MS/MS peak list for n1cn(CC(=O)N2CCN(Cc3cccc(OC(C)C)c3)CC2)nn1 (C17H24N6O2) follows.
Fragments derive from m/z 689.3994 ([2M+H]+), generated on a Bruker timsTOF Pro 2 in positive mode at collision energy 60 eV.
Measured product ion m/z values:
         m/z    rel. int.   assignment
======================================
    107.0493           67       C7H7O+
    149.0948          100     C10H13O+
    161.0728           19
    317.1979           27
